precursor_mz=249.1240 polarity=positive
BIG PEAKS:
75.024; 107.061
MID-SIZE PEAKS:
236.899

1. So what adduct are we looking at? [M+H]+
2. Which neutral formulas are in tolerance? C13H16N2O3 (+2.5 ppm), C11H21O4P (-4.1 ppm), C12H21ClO3 (-4.8 ppm); 11 CHNOPSFCl formulas within 10 ppm
3. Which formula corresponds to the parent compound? C13H16N2O3
4. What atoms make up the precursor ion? C13H17N2O3+
5. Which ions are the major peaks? 107.061 C6H7N2+; 75.024 C6H3+
6. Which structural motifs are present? carboxylic acid; amide; secondary amine; benzene ring; piperazine
7. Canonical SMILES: CC1CNCCN1C(=O)c1cccc(C(=O)O)c1
8. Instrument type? Bruker timsTOF Pro 2
9. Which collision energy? 60 eV
10. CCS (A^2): 158.5
